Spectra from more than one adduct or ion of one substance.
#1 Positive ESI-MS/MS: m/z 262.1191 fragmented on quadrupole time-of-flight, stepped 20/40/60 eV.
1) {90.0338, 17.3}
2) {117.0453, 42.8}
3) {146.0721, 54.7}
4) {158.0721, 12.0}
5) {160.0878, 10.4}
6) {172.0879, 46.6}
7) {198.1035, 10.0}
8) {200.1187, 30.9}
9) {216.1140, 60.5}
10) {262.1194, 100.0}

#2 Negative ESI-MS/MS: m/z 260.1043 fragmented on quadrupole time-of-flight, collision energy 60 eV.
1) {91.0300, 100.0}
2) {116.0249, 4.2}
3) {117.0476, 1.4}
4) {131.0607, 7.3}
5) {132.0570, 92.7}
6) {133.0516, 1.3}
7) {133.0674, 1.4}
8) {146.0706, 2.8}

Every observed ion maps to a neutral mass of 261.1118 from 262.1191 as [M+H]+, 261.1116 from 260.1043 as [M-H]-.
{"formula": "C13H15N3O3", "fragments": "from the [M-H]- precursor, 132.0570 C7H6N3-, 131.0607 C8H7N2-, 116.0249 C6H2N3-", "smiles": "Cc1nc(N2CCCC(O)(C(=O)O)C2)ccc1C#N"}
